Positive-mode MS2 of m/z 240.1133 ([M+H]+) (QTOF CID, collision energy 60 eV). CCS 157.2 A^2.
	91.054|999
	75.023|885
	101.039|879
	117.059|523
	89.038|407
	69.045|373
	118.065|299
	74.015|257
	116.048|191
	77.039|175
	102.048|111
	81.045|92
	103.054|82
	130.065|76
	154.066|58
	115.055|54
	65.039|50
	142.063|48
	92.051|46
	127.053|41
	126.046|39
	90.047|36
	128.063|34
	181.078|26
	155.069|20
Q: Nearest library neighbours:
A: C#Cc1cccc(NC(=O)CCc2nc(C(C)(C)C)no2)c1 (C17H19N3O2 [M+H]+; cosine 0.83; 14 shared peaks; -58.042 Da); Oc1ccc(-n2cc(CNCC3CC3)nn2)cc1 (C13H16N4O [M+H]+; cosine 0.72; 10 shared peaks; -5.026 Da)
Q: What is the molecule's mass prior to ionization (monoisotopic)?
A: 239.1059
Q: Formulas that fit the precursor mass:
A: C14H13N3O (+0.7 ppm), C6H17N5O3S (+3.4 ppm), C7H10FN9 (+7.1 ppm), C8H15F2N3O3 (-8.9 ppm), C8H18ClN3O3 (+9.8 ppm); 10 CHNOPSFCl formulas within 10 ppm
Q: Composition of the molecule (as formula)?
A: C14H13N3O
Q: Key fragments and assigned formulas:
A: 118.065 C8H8N+, 117.059 C8H7N+, 101.039 C8H5+, 75.023 C6H3+, 69.045 C3H5N2+
Q: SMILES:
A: C#Cc1cccc(NC(=O)CCn2cccn2)c1
